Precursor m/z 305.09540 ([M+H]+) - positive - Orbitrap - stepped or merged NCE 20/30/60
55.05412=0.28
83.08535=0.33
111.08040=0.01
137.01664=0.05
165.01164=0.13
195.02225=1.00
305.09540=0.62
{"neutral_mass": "304.0882", "formula": "C15H16N2O3S", "smiles": "O1COc2cc3nc(NC(=O)C4CCCCC4)sc3cc21"}
